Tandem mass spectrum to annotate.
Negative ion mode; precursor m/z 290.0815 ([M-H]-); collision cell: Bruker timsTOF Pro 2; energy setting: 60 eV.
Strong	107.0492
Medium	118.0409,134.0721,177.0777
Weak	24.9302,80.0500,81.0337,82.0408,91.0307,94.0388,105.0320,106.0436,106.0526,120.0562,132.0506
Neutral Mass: 291.0887
Precursor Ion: C13H13ClN5O-
Fragments: 177.0777 C8H9N4O-; 134.0721 C7H8N3-; 120.0562 C6H6N3-; 118.0409 C6H4N3-; 81.0337 C5H5O-
Formula: C13H14ClN5O
Rdbe: 9
Groups: amide; pyridine; piperidine; aryl chloride
Name: 3-chloro-4-[2-(1H-1,2,4-triazol-3-yl)piperidine-1-carbonyl]pyridine
Smiles: c1nccc(C(=O)N2CCCCC2c2nc[nH]n2)c1Cl
